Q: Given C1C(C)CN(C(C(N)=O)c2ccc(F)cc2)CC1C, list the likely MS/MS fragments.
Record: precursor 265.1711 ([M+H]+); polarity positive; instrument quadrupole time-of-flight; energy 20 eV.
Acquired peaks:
112.1126 : 0.033
114.1283 : 0.218
124.0563 : 0.286
152.0513 : 0.172
220.1505 : 0.689
265.1717 : 1.000
CCS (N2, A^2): 160.6
